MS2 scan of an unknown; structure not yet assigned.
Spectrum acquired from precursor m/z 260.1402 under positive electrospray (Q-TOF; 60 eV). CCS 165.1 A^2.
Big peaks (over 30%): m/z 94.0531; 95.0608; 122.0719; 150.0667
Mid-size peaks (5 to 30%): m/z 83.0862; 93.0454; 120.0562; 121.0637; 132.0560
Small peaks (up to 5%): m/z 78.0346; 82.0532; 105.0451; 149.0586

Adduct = [M+H]+
Formula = C14H17N3O2
Smiles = O=C1CN(C(=O)C2CCCCC2)c2ccncc2N1
Name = 1-cyclohexanecarbonyl-1H,2H,3H,4H-pyrido[3,4-b]pyrazin-3-one
